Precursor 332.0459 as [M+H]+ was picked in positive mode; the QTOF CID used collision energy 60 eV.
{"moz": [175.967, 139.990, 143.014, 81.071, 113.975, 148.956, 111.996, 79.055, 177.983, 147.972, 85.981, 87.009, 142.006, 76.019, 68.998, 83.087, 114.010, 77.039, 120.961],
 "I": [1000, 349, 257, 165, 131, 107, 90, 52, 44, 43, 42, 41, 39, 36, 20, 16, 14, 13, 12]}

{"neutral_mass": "331.0378", "precursor_ion": "C14H16Cl2NO4+", "fragments": "175.967 C6H4Cl2NO+; 139.990 C6H3ClNO+; 81.071 C6H9+", "formula": "C14H15Cl2NO4", "rdbe": "7", "groups": "carboxylic acid; amide; phenol; benzene ring; aryl chloride", "smiles": "O=C(O)C(C(=O)Nc1cc(Cl)c(O)c(Cl)c1)C1CCCC1"}
